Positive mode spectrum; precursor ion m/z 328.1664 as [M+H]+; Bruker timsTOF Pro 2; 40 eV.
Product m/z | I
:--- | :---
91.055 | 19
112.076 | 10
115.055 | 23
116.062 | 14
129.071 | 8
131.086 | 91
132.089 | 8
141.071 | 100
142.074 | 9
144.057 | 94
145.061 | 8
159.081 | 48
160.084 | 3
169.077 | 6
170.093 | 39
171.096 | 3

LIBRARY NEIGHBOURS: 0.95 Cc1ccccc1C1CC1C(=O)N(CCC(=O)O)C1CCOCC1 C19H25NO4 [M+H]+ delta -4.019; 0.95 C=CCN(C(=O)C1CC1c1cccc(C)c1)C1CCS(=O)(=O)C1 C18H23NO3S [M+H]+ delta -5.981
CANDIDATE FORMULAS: C11H21N9OS (+0.4 ppm), C10H23ClFN7O2 (+1.7 ppm), C18H21N3O3 (+2.5 ppm), C10H26ClN7OS (-5.1 ppm); 36 CHNOPSFCl formulas within 10 ppm
FORMULA: C18H21N3O3
DIAGNOSTIC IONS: 91.055 = benzyl/tropylium
GROUPS: amide, benzene ring, piperidine
SMILES: Cc1cccc(C2CC2C(=O)N2CCC(c3n[nH]c(=O)o3)CC2)c1
NAME: rac-5-{1-[(1R,2R)-2-(3-methylphenyl)cyclopropanecarbonyl]piperidin-4-yl}-2,3-dihydro-1,3,4-oxadiazol-2-one
